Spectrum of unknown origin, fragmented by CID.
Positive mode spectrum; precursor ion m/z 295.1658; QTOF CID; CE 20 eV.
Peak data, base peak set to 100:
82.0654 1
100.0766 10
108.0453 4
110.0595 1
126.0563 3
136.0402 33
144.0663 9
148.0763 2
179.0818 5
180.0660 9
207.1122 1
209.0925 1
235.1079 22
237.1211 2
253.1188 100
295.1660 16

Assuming [M+H]+, what neutral mass results? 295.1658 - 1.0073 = 294.1585 Da.
A 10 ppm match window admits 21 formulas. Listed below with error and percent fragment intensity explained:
C15H22N2O4 +1.9 ppm, 99%
C10H23ClN6O2 +4.8 ppm, 78%
C9H23N6O3P +5.4 ppm, 81%
C8H19FN8O3 +7.2 ppm, 81%
Top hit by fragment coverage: C15H22N2O4 [+1.9 ppm, RDBE 6]
How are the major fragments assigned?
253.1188 C12H17N2O4+, loss of propene (C3H6)
235.1079 C12H15N2O3+, loss of C3H8O
180.0660 C9H10NO3+, loss of C6H13NO
136.0402 C7H6NO2+, loss of C8H17NO2
100.0766 C5H10NO+, loss of C10H13NO3; methylene-morpholinium
Best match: 4-(4-cyclopropyl-1,3-oxazole-5-carbonyl)-2-[(propan-2-yloxy)methyl]morpholine (C15H22N2O4), SMILES CC(C)OCC1CN(C(=O)c2ocnc2C2CC2)CCO1
